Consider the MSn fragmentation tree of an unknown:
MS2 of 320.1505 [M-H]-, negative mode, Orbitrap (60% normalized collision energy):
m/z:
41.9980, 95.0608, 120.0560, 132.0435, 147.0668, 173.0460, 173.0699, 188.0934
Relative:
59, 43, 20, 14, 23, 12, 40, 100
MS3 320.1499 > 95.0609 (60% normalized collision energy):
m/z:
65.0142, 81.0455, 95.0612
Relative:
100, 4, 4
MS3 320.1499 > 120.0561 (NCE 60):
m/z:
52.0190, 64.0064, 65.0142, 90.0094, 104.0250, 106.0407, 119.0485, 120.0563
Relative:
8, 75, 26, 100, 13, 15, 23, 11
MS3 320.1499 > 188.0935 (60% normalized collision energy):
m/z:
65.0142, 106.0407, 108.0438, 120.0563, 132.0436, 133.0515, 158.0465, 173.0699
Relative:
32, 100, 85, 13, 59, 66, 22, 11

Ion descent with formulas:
C18H18N5O- -(C13H11N3O)-> C5H7N2-
C18H18N5O- -(C9H8O)-> C9H10N5-
formula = C18H19N5O
smiles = Cc1ccc(C)c(C(=O)Nc2cnc(-n3nc(C)cc3C)nc2)c1
